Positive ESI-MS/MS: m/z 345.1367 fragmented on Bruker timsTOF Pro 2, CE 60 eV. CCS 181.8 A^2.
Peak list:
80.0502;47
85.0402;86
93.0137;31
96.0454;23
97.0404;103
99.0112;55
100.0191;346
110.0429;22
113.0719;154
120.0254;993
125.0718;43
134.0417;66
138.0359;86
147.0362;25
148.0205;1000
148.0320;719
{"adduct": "[M+H]+", "formula": "C17H17FN4O3", "smiles": "CCn1cc(OC2COCC2NC(=O)c2ccc(F)c(C#N)c2)cn1"}
